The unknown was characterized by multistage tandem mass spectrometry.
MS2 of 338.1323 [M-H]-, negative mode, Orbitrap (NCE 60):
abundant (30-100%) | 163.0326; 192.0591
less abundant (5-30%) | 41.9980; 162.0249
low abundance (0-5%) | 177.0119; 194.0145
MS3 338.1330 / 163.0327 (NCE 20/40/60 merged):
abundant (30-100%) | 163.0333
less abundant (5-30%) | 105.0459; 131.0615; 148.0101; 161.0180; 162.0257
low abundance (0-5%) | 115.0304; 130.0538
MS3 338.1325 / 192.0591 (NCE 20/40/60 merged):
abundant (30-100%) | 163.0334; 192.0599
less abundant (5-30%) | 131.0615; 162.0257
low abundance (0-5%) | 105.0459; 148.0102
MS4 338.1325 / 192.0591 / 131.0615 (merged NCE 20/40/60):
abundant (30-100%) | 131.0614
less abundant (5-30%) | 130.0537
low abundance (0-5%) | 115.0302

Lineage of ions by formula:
C19H20N3OS-, minus C11H13NO gives C8H7N2S-
C19H20N3OS-, minus C10H10O gives C9H10N3S-, minus CH3NS gives C8H7N2-
1. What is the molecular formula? C19H21N3OS
2. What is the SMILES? [nH]1c(-c2cccs2)cnc1CCNC(=O)C(CC)c1ccccc1
